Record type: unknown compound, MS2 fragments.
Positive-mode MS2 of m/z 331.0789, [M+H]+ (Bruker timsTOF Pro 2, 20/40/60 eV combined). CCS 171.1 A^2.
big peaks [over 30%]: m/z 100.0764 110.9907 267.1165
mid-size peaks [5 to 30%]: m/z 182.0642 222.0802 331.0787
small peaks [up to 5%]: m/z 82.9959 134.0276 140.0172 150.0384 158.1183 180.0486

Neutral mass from [M+H]+: 331.0789 - 1.0073 = 330.0716 Da.
Formula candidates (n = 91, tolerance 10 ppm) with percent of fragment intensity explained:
C12H16FN4O2PS +0.2 ppm, 100%
C8H13F3N6O3S -1.7 ppm, 100%
C13H18N2O4S2 +2.5 ppm, 100%
C9H17F2N4O3PS -3.3 ppm, 100%
Candidate C13H18N2O4S2 preferred (+2.5 ppm, RDBE 6); candidates such as C8H13F3N6O3S achieve the same coverage only with more heteroatom kinds.
How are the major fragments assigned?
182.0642 C9H12NOS+, loss of C4H7NO3S
134.0276 C4H8NO2S+, loss of C9H11NO2S
110.9907 C5H3OS+, loss of C8H16N2O3S
100.0764 C5H10NO+, loss of C8H9NO3S2
82.9959 C4H3S+, loss of C9H16N2O4S
Likely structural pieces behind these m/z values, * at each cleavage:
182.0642 *CC1CN(C(=O)c2cccs2)C1
134.0276 *N1CC(CS(*)(=O)=O)C1
110.9907 *C(=O)c1cccs1
100.0764 *CC1CN(C(*)=O)C1
Answer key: 4-{[1-(thiophene-2-carbonyl)azetidin-3-yl]methanesulfonyl}morpholine (C13H18N2O4S2); SMILES O=C(c1cccs1)N1CC(CS(=O)(=O)N2CCOCC2)C1
